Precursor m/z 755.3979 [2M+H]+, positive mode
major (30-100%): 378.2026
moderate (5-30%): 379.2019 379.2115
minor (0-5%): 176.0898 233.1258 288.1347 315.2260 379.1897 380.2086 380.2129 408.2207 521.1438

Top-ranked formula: C20H23N7O
Tentative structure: CNC(=O)c1nc(C)c(C)c(N2CCC(Nc3ccnc4cnccc34)C2)n1
Which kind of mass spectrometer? Bruker timsTOF Pro 2
CE: stepped 20/40/60 eV
